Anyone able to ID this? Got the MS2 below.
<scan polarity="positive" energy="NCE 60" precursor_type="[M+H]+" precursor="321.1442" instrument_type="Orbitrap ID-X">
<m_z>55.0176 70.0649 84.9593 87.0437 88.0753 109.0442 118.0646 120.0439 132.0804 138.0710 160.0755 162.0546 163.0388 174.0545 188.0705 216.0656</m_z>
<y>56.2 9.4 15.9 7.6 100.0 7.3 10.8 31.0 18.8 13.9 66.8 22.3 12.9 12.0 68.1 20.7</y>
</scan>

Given [M+H]+, one obtains M = 321.1442 - 1.0073 = 320.1369 Da.
We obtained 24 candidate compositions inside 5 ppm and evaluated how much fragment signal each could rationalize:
C16H20N2O5 -0.9 ppm, 92%
C9H20N8O3S -3.1 ppm, 74%
C9H17FN8O4 +3.9 ppm, 89%
Fragment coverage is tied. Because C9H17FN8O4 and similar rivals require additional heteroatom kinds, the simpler C16H20N2O5 is chosen (-0.9 ppm; RDBE 8).
Diagnostic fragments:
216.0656 C12H10NO3+, loss of C4H11NO2
188.0705 C11H10NO2+, loss of C5H11NO3
174.0545 C10H8NO2+, loss of C6H13NO3
162.0546 C9H8NO2+, loss of C7H13NO3
160.0755 C10H10NO+, loss of C6H11NO4
132.0804 C9H10N+, loss of C7H11NO5
120.0439 C7H6NO+, loss of C9H15NO4
88.0753 C4H10NO+, loss of C12H11NO4
55.0176 C3H3O+, loss of C13H18N2O4
The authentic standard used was 5-[2-(4-morpholinylcarbonyl)anilino]-5-oxopentanoic acid, C16H20N2O5, SMILES O=C(O)CCCC(=O)Nc1ccccc1C(=O)N1CCOCC1.
